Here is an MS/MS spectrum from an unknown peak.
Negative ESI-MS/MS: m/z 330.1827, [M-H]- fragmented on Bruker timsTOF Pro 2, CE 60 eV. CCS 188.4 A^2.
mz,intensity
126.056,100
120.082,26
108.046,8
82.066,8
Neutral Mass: 331.1896
Fragments: 126.056 C6H8NO2-; 120.082 C8H10N-; 108.046 C6H6NO-; 82.066 C5H8N-
Formula: C18H25N3O3
Smiles: C1(C(=O)O)CCCN1CC(=O)N1CCN(c2cccc(C)c2)CC1
